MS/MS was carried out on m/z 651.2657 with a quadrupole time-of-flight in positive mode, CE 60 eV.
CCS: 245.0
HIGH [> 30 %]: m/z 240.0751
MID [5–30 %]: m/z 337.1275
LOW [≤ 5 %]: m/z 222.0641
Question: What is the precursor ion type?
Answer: [2M+Na]+
Question: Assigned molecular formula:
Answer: C16H18N4O3
Question: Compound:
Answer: 2-[N-cyclopropyl-2-(5-methyl-1-phenyl-1H-1,2,3-triazol-4-yl)acetamido]acetic acid
Question: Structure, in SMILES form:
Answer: Cc1c(CC(=O)N(CC(=O)O)C2CC2)nnn1-c1ccccc1
